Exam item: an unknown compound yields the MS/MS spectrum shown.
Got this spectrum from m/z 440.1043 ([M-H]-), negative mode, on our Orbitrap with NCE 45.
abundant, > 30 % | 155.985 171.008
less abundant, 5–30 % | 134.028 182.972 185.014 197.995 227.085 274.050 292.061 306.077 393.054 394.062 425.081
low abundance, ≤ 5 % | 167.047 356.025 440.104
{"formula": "C19H24ClN3O5S", "name": "N-(5-CHLORO-2,4-DIMETHOXYPHENYL)-3,5-DIMETHYL-4-(PYRROLIDINE-1-SULFONYL)-1H-PYRROLE-2-CARBOXAMIDE", "smiles": "COc1cc(OC)c(NC(=O)c2[nH]c(C)c(S(=O)(=O)N3CCCC3)c2C)cc1Cl"}
